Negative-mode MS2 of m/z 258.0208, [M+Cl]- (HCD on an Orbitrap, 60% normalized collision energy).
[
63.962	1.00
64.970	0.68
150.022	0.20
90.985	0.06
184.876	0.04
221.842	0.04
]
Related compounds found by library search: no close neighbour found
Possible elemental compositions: C7H13NO5S (-0.2 ppm), C6H11FN3O3P (-3.6 ppm), C7H11ClFN3O2 (-4.4 ppm); 7 CHNOPSFCl formulas within 5 ppm
Provide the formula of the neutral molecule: C7H13NO5S
Propose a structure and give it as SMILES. O=C(O)CCS(=O)(=O)N1CCOCC1
